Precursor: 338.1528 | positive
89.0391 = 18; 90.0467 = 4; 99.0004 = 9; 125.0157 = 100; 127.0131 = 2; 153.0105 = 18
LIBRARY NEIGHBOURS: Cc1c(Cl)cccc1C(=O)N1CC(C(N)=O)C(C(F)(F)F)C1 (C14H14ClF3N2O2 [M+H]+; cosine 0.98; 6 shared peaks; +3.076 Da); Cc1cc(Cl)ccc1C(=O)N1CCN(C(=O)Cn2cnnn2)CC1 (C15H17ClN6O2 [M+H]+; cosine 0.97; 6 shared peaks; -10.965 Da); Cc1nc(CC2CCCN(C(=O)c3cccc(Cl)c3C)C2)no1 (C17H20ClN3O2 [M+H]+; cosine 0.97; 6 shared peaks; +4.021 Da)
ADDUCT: [M+H]+
NEUTRAL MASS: 337.1445
CANDIDATE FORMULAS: C18H24ClNO3 (+3.1 ppm), C13H25Cl2N5O (+5.7 ppm), C17H21F2N3S (+9.2 ppm), C15H26Cl2FN3 (-9.7 ppm); 48 CHNOPSFCl formulas within 10 ppm
FORMULA: C18H24ClNO3
PRECURSOR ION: C18H25ClNO3+
DIAGNOSTIC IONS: 125.0157 = chlorobenzyl
NAME: 7-(3-chloro-2-methylbenzoyl)-3-ethoxy-7-azaspiro[3.5]nonan-1-ol
SMILES: CCOC1CC(O)C12CCN(C(=O)c1cccc(Cl)c1C)CC2
INSTRUMENT: Bruker timsTOF Pro 2
COLLISION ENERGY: 60 eV
CCS: 181.1
